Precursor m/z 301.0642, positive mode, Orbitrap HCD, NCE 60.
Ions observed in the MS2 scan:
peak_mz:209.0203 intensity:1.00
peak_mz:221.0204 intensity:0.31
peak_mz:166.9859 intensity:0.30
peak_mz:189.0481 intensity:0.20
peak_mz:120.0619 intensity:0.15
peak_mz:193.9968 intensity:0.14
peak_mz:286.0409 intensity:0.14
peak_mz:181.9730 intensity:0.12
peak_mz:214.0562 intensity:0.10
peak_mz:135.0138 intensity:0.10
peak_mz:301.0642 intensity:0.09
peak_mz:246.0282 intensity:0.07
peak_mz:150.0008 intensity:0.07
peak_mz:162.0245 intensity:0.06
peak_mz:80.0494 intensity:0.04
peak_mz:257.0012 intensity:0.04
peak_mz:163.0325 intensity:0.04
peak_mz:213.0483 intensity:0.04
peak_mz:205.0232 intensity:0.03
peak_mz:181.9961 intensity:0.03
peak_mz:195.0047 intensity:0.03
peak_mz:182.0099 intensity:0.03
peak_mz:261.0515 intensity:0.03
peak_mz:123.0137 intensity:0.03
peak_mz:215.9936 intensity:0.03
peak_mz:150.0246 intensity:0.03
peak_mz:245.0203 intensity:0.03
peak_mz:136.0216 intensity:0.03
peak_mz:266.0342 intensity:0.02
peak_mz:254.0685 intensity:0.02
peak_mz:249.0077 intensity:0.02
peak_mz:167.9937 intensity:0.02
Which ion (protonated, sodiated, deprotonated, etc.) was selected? [M+H]+. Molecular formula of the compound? C13H14F2N2S2. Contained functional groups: aniline nitrogen, thioether, benzene ring, piperidine, thiazole. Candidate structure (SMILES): CSc1cccc2sc(N3CCC(F)(F)CC3)nc12.
